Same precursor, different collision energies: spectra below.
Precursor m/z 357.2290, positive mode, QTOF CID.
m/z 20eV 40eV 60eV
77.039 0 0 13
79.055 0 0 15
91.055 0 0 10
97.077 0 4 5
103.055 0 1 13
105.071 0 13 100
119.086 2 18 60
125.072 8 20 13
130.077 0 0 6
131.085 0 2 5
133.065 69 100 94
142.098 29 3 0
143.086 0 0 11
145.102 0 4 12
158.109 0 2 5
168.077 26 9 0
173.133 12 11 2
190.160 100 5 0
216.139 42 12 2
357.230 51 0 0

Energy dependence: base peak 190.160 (C13H20N+) at low CE -> 105.071 (C8H9+) at high CE.
ADDUCT	[M+H]+
FORMULA	C20H28N4O2
SMILES	Cc1noc(CCCNC(=O)N2CCCCC2c2cccc(C)c2C)n1
